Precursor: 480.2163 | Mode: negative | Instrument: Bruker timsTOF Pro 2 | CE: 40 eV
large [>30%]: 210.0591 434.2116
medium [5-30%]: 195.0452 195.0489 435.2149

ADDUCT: [M+HCOO]-
FORMULA: C22H33N3O4S
FRAGMENTS: 434.2116 C22H32N3O4S-; 210.0591 C10H12NO2S-; 195.0489 C10H11O2S-
NEUTRAL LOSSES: CH2O2 (formic acid from the adduct) to 434.2116
RDBE: 8
GROUPS: amide; tertiary amine; sulfonamide; benzene ring; piperidine; morpholine
SMILES: O=C(NCCN1CCOCC1)C1CCN(S(=O)(=O)c2ccc3c(c2)CCCC3)CC1
